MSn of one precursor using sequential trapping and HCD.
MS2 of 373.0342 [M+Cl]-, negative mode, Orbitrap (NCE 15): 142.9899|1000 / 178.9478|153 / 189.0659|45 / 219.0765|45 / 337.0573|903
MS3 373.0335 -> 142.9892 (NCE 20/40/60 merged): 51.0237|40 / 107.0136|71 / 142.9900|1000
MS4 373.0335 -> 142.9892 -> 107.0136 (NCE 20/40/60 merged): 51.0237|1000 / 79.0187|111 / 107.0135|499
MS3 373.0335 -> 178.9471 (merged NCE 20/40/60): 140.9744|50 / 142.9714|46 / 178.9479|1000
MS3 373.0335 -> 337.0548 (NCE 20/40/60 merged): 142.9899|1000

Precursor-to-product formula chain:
C13H14Cl2F3N2O3- -(ClH)-> C13H13ClF3N2O3-
Q: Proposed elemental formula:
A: C13H14ClF3N2O3
Q: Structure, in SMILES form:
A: CCC(C)NC(=O)NC1(C(F)(F)F)Oc2ccc(Cl)cc2O1
